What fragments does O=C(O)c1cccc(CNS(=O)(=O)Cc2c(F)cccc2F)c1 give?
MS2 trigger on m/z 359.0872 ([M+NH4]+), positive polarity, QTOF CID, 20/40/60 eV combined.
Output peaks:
324.050;0.26 "C15H12F2NO3S+", 278.099;0.43, 261.073;0.03, 217.083;0.04, 135.044;1.00 "C8H7O2+", 127.036;0.69 "C7H5F2+", 107.049;0.05 "C7H7O+", 105.058;0.10 "C7H7N+", 104.050;0.02, 101.020;0.02, 79.055;0.03, 77.039;0.06
